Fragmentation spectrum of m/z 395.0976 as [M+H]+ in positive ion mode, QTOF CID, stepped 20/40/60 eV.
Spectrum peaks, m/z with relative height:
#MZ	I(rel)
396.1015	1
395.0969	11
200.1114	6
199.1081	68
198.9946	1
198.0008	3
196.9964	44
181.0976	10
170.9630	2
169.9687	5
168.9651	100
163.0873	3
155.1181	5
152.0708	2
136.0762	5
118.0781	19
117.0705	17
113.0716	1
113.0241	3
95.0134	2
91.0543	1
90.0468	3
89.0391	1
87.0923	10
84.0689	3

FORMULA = C18H23BrN2O3
SMILES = CCC(c1ccc(Br)cc1)N1CCN(C(=O)C2(C(=O)O)CC2)CC1
NAME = 1-{4-[1-(4-bromophenyl)propyl]piperazine-1-carbonyl}cyclopropane-1-carboxylic acid
